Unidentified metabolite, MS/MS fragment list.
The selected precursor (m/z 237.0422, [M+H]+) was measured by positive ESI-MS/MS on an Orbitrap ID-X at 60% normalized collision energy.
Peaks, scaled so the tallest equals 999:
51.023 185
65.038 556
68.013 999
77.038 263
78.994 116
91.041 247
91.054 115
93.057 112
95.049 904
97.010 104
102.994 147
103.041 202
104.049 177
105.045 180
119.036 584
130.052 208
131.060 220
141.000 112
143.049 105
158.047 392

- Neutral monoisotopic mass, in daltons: 236.0353
- Parent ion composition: C11H10ClN2O2+
- For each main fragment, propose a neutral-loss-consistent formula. 158.047 C9H6N2O+; 77.038 C6H5+
- Formula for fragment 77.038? C6H5+
- Neutral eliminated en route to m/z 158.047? C2H4ClO
- Substructure-indicative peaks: 77.038 = phenyl
- Give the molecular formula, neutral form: C11H9ClN2O2
- RDBE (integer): 8
- What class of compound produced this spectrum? Pyridazines and derivatives
- Groups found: methoxy; benzene ring; aryl chloride
- What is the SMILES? COc1cc(Cl)nn(-c2ccccc2)c1=O
